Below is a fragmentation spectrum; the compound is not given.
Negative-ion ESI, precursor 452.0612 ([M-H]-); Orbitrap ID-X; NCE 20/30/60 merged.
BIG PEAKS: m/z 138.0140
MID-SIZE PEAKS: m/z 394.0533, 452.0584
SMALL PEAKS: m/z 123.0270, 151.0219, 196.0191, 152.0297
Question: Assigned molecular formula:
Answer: C21H18F3NO3S2
Question: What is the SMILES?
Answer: Cc1cc(SCc2sc(-c3ccc(C(F)(F)F)cc3)nc2C)ccc1OCC(=O)O
